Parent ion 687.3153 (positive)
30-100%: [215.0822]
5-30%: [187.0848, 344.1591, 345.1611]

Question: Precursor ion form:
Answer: [2M+H]+
Question: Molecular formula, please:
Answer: C18H21N3O4
Question: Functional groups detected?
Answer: carboxylic acid, amide, nitrile, benzene ring, piperidine
Question: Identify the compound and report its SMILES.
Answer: CN(CC(=O)N1CCCC(C(=O)O)C1)C(=O)c1cccc(CC#N)c1
Question: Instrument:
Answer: Bruker timsTOF Pro 2
Question: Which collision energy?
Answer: 40 eV
Question: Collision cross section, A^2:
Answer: 238.1
